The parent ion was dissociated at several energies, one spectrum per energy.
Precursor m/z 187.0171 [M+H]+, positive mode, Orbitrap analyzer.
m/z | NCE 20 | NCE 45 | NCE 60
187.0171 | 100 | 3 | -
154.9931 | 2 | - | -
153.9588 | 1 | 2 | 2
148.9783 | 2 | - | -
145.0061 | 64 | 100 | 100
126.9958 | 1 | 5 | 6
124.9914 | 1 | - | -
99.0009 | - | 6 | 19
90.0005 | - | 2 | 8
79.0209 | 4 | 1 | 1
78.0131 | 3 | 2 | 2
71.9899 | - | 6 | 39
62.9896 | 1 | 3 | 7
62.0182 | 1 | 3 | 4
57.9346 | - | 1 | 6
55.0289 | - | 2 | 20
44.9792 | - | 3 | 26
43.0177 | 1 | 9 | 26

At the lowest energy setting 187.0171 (C6H7N2O3S+) is the base peak; at the highest, 145.0061 (C4H5N2O2S+) is.
Question: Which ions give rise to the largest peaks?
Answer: 145.0061 C4H5N2O2S+; 99.0009 C3H3N2S+; 43.0177 C2H3O+
Question: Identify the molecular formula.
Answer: C6H6N2O3S
Question: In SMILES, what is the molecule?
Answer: CC(=O)Nc1nc(C(=O)O)cs1
